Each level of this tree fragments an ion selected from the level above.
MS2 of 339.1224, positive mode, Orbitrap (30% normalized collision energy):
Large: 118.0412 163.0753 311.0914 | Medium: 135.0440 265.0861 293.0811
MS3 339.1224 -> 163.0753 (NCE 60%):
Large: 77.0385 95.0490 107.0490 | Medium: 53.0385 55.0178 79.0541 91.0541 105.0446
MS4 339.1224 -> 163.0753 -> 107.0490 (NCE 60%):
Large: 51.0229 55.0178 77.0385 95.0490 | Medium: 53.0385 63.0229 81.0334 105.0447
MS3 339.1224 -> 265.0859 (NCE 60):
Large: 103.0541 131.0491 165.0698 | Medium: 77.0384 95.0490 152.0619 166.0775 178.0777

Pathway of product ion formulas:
C20H19O5+ -(C10H8O3)-> C10H11O2+ -(C3H4O)-> C7H7O+
C20H19O5+ -(C3H6O2)-> C17H13O3+
{"adduct": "[M+H]+", "formula": "C20H18O5", "smiles": "CCOC(=O)c1ccc(COc2ccc3c(C)cc(=O)oc3c2)cc1", "name": "ethyl 4-{[(4-methyl-2-oxo-2H-chromen-7-yl)oxy]methyl}benzoate"}
